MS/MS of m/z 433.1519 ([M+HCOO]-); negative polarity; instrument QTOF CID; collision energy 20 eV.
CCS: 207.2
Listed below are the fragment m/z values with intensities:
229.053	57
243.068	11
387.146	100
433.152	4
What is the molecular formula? C19H21FN4O4. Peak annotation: 387.146 C19H20FN4O4-; 243.068 C12H8FN4O-; 229.053 C11H6FN4O-. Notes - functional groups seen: alcohol, benzene ring, pyrazole, pyrimidine, aryl fluoride. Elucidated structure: O=c1c2cnn(-c3ccc(F)cc3)c2ncn1CC(O)COC1CCOCC1.
